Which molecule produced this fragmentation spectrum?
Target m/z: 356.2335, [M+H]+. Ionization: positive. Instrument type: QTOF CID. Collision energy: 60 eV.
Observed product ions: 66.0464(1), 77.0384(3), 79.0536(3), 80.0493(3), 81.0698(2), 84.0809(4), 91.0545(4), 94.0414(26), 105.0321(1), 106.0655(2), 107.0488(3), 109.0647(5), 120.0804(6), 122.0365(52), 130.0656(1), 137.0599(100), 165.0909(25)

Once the [M+H]+ adduct is accounted for, M = 356.2335 - 1.0073 = 355.2262 Da.
Filtering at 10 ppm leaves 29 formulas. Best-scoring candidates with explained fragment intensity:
C21H29N3O2 +0.7 ppm, 100%
C14H29N9S -1.2 ppm, 100%
C16H30ClN7 +3.1 ppm, 99%
C14H26FN9O +5.0 ppm, 100%
Product-ion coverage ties C21H29N3O2 with C14H29N9S; formula assigned as C21H29N3O2 (+0.7 ppm, RDBE 9).
Fragment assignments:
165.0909 C10H13O2+, loss of C11H17N3
137.0599 C8H9O2+, loss of C13H21N3
120.0804 C8H10N+, loss of C13H20N2O2
109.0647 C7H9O+, loss of C14H21N3O
107.0488 C7H7O+, loss of C14H23N3O; hydroxybenzyl
91.0545 C7H7+, loss of C14H23N3O2; benzyl/tropylium
84.0809 C5H10N+, loss of C16H20N2O2
Annotation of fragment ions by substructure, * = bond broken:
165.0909 *Cc1ccc(OC)c(OCC)c1
109.0647 *c1ccc(OC)c(*)c1
107.0488 *c1ccc(OC)c(*)c1
84.0809 *C1CCN(C)C1*
Correct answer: CCOc1cc(CNCC2CCN(C)C2c2cccnc2)ccc1OC with formula C21H29N3O2
